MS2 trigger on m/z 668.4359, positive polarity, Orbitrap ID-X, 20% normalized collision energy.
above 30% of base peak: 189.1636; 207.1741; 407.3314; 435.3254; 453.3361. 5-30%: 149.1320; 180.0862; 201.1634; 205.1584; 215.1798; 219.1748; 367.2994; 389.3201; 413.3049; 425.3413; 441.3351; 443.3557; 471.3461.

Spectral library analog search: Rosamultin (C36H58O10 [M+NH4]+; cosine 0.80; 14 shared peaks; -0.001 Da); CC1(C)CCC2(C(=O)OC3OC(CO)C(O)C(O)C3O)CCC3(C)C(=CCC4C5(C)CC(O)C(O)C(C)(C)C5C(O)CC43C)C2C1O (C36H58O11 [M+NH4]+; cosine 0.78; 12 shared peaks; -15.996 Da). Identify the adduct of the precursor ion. [M+NH4]+. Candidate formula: C36H58O10. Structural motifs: ester; alcohol; glycoside. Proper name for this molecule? Pedunculoside. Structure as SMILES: CC1CCC2(C(=O)OC3OC(CO)C(O)C(O)C3O)CCC3(C)C(=CCC4C5(C)CCC(O)C(C)(CO)C5CCC43C)C2C1(C)O. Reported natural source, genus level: Ilex.
